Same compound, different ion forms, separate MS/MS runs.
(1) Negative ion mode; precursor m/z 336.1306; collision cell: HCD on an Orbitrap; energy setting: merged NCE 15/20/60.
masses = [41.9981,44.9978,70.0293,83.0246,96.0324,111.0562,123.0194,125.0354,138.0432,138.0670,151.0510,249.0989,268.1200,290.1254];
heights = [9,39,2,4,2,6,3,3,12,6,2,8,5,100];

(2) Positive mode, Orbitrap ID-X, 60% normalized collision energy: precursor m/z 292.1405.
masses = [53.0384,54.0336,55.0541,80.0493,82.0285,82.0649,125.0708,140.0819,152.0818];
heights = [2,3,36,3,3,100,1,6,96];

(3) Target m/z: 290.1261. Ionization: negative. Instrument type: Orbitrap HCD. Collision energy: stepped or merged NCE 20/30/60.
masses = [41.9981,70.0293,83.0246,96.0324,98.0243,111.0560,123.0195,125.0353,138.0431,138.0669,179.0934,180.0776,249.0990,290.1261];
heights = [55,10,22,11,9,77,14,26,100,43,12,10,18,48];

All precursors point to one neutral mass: 291.1324 from 336.1306 as [M+HCOO]-, 291.1332 from 292.1405 as [M+H]+, 291.1334 from 290.1261 as [M-H]-.
Which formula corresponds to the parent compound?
C13H17N5O3
What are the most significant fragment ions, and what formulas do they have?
from the [M-H]- precursor, 249.0990 C11H13N4O3-; 138.0669 C6H8N3O-; 125.0353 C5H5N2O2-; 111.0560 C5H7N2O-; 41.9981 CNO-
Write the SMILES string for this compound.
Cc1noc(C)c1NC(=O)Cn1nc2n(c1=O)CCCC2
